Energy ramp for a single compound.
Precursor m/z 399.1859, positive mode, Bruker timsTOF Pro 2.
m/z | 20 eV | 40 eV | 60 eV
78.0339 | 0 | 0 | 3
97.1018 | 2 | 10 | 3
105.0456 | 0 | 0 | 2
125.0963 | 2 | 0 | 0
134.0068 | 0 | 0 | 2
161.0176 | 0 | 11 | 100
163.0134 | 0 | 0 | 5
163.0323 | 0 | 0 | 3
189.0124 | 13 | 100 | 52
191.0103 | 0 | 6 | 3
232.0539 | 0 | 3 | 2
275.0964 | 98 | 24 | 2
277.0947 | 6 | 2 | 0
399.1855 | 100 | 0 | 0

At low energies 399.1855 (C21H27N4O2S+) dominates the spectrum; 161.0176 (C8H5N2S+) does so at high energies.
Which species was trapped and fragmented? [M+H]+. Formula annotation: C21H26N4O2S. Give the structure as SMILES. c1(C(=O)N2CCN(C(=O)CC3CCCCC3)CC2)cnc(-c2ccccn2)s1. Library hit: 2-cyclohexyl-1-{4-[2-(pyridin-2-yl)-1,3-thiazole-5-carbonyl]piperazin-1-yl}ethan-1-one.
